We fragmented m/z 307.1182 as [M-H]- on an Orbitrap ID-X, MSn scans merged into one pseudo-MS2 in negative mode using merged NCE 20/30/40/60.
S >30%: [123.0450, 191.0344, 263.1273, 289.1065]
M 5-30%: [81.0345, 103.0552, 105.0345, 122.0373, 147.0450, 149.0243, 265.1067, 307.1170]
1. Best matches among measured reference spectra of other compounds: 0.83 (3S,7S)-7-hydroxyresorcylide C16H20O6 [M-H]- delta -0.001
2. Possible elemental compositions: C10H13FN10O (-1.0 ppm), C16H20O6 (-1.7 ppm), C9H17FN6O5 (+3.3 ppm); 17 CHNOPSFCl formulas within 5 ppm
3. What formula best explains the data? C16H20O6
4. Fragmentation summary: 289.1065 C16H17O5-, 265.1067 C14H17O5-, 263.1273 C15H19O4-
5. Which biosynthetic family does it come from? Polyketides / Macrolides
6. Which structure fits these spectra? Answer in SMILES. CC1CCCC(O)CC(=O)c2c(O)cc(O)cc2CC(=O)O1
